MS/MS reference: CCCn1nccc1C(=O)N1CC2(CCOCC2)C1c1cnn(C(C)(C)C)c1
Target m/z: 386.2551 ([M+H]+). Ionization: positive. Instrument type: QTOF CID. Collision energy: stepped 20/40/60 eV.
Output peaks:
(386.2555 157) C21H32N5O2+
(330.1933 573) C17H24N5O2+
(262.1553 21) C14H20N3O2+
(221.1653 86) C13H21N2O+
(166.0981 1000) C8H12N3O+
(165.1026 403) C9H13N2O+
(147.0921 25) C9H11N2+
(137.0714 185) C7H9N2O+
(124.0508 81) C5H6N3O+
(95.0244 983) C4H3N2O+
(81.0452 32) C4H5N2+
CCS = 203.8
